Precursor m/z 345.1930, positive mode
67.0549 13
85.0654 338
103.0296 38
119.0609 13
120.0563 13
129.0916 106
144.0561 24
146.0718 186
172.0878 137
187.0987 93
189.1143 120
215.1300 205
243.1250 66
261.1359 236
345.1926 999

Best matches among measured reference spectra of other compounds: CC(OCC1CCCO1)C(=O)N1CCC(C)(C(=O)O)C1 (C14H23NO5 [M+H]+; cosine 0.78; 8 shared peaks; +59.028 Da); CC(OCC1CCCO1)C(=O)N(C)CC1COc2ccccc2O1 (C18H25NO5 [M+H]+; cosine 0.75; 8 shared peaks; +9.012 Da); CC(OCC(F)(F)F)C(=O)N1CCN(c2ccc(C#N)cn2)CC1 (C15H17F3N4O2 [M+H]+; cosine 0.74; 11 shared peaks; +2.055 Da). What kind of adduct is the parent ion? [M+H]+. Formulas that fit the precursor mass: C18H24N4O3 (+2.6 ppm), C17H29ClN2O3 (-2.8 ppm), C11H21FN10O2 (+7.0 ppm); 42 CHNOPSFCl formulas within 10 ppm. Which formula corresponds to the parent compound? C18H24N4O3. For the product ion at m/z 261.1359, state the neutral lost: C5H8O. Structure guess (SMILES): CC(OCC1CCCO1)C(=O)N1CCN(c2cc(C#N)ccn2)CC1. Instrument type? Bruker timsTOF Pro 2. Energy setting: stepped 20/40/60 eV. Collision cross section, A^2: 178.5.
